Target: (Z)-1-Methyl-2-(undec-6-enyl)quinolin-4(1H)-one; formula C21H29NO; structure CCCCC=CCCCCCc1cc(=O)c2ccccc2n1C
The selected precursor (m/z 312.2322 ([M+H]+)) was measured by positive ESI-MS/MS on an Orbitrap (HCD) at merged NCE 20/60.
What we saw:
312.233/1.00 = C21H30NO+
214.123/0.02 = C14H16NO+
200.107/0.04 = C13H14NO+
187.099/0.06 = C12H13NO+
186.092/0.57 = C12H12NO+
173.084/0.25 = C11H11NO+
159.068/0.06 = C10H9NO+
